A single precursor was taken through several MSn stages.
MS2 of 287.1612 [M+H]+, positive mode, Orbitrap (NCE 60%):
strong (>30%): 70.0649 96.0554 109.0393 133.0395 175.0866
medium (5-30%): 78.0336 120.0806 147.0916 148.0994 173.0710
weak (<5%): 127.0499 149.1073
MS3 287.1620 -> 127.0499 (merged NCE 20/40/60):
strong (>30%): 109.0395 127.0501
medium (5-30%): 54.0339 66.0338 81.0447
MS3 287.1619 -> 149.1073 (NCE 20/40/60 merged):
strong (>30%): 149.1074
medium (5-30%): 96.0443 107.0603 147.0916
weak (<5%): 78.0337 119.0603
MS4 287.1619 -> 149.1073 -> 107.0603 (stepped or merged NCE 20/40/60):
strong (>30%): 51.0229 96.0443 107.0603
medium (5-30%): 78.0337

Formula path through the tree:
C14H19N6O+ -(C5H6N4O)-> C9H13N2+ -(C3H6)-> C6H7N2+
FORMULA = C14H18N6O
SMILES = Cn1ncc(CNC(=O)c2ccc(N3CCCC3)nc2)n1
